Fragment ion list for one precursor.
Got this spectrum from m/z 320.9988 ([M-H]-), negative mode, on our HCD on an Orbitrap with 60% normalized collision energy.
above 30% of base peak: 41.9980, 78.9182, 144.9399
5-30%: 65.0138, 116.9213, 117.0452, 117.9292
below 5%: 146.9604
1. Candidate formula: C12H11BrN4O2
2. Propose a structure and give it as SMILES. COc1ccccc1C=NNC(=O)c1[nH]ncc1Br
